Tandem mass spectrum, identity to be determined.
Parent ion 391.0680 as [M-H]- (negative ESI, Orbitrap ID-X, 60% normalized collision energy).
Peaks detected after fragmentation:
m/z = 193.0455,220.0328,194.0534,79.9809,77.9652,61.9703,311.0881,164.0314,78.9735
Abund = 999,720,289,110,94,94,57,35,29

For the [M-H]- case the neutral comes to 391.0680 + 1.0073 = 392.0753 Da.
Accurate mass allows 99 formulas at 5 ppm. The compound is C17H14F2N4O3S (-0.5 ppm, 12 rings plus double bonds).
Reading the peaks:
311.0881 C17H11F2N3O-, loss of H2NO2S
220.0328 C10H4F2N3O-, loss of C7H9NO2S
194.0534 C9H6F2N3-, loss of C8H7NO3S
79.9809 H2NO2S-, loss of C17H11F2N3O
77.9652 NO2S-, loss of C17H13F2N3O
61.9703 NOS-, loss of C17H13F2N3O2
The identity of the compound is NS(=O)(=O)Cc1ccc(C(=O)Nc2cc(-c3cc(F)cc(F)c3)[nH]n2)cc1, formula C17H14F2N4O3S.
